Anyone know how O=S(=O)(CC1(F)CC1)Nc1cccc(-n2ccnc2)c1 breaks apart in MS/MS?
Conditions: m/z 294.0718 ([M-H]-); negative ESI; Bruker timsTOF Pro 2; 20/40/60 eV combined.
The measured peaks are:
- 67.0295 3 (C3H3N2-)
- 107.0611 2
- 156.0566 17 (C9H6N3-)
- 157.0643 36
- 158.0720 42 (C9H8N3-)
- 221.0260 5 (C9H7N3O2S-)
- 274.0651 11 (C13H12N3O2S-)
- 294.0715 100 (C13H13FN3O2S-)
